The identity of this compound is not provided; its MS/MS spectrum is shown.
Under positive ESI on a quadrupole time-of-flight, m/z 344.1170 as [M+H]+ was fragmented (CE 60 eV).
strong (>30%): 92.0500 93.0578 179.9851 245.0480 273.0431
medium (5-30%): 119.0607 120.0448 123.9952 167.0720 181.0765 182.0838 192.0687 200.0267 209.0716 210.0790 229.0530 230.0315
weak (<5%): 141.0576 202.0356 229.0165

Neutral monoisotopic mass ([M+H]+): 344.1170 - 1.0073 = 343.1097 Da
formula_candidates=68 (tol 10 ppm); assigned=C18H18ClN3O2; error=+2.8 ppm; rdbe=11
Subformula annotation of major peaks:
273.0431 C14H10ClN2O2+, loss of pyrrolidine (C4H9N)
245.0480 C13H10ClN2O+, loss of C5H9NO
179.9851 C8H3ClNO2+, loss of C10H16N2
123.9952 C6H3ClN+, loss of C12H16N2O2
119.0607 C7H7N2+, loss of C11H12ClNO2
93.0578 C6H7N+, loss of C12H12ClN2O2
92.0500 C6H6N+, loss of C12H13ClN2O2
For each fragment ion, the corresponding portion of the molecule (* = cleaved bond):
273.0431 *C(=O)c1ccc(Cl)cc1NC(=O)c1ccnc(C)c1
245.0480 *c1ccc(Cl)cc1NC(=O)c1ccnc(C)c1
179.9851 *C(=O)Nc1cc(Cl)ccc1C(*)=O
123.9952 *Nc1cc(Cl)ccc1*
It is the C18H18ClN3O2 compound drawn as Cc1cc(C(=O)Nc2cc(Cl)ccc2C(=O)N2CCCC2)ccn1.
